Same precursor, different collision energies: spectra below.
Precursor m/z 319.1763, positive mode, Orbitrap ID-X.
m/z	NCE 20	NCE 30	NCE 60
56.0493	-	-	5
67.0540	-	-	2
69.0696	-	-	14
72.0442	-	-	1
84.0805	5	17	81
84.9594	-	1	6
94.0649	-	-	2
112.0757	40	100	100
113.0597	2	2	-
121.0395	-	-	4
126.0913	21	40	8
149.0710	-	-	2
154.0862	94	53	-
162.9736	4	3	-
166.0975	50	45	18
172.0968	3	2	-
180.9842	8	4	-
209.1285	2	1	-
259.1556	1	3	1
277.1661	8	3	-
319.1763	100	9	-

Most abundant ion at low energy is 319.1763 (C16H23N4O3+); at high energy it is 112.0757 (C6H10NO+).
{"adduct": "[M+H]+", "formula": "C16H22N4O3", "smiles": "CC(=O)N1CCCC(C(=O)Nc2cc(C(=O)N(C)C)ccn2)C1"}
